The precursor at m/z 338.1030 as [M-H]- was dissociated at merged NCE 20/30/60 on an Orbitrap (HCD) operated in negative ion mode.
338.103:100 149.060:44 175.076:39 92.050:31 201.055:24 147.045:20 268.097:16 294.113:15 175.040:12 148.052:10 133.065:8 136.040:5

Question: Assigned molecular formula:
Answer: C19H17NO5
Question: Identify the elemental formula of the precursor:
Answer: C19H16NO5-
Question: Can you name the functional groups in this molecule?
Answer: carboxylic acid, amide, benzene ring
Question: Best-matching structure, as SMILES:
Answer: O=C(O)c1ccc(NC(=O)C2CC2c2ccc3c(c2)OCCO3)cc1
